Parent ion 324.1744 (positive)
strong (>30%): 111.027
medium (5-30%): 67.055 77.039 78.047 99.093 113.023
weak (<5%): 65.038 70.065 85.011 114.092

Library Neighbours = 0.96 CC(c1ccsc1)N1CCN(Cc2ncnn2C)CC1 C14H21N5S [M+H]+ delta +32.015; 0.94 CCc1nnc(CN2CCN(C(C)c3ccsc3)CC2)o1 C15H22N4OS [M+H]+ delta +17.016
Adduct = [M+H]+
Candidate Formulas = C24H21N (-0.9 ppm), C16H25N3O2S (+1.2 ppm), C13H23F2N3O4 (+4.5 ppm); 27 CHNOPSFCl formulas within 10 ppm
Formula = C16H25N3O2S
Fragments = 111.027 C6H7S+, 99.093 C5H11N2+, 67.055 C5H7+
Smiles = CC(C)C(=O)N1CCN(CC(=O)NC(C)c2cccs2)CC1
Name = 2-[4-(2-methylpropanoyl)piperazin-1-yl]-N-[1-(thiophen-2-yl)ethyl]acetamide
Instrument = Bruker timsTOF Pro 2
Collision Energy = 60 eV
Ccs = 186.9
